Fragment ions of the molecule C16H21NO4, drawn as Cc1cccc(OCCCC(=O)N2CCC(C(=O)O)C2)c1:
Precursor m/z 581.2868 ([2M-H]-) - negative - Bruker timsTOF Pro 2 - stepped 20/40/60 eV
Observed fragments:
**Intense** 290.141 [C16H20NO4-]
**Moderate** 107.050 [C7H7O-] 114.056 [C5H8NO2-]
**Faint** 182.083 [C9H12NO3-]
